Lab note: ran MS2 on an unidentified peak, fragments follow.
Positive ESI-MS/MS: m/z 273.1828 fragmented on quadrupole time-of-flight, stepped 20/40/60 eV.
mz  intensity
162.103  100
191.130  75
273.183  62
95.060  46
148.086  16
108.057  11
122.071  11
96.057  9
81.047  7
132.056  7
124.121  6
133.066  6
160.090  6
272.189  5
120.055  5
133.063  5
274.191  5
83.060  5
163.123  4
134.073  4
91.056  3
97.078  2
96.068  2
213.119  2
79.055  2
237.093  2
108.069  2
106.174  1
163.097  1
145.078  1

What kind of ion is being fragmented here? [M+H]+
Fragment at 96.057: C4H6N3+
Q: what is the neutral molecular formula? C14H20N6
List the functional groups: secondary amine; aniline nitrogen; pyrrolidine; imidazole
Name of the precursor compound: [(1-methyl-1H-imidazol-2-yl)methyl]({[1-(pyridazin-3-yl)pyrrolidin-2-yl]methyl})amine
Propose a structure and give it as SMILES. Cn1ccnc1CNCC1CCCN1c1cccnn1
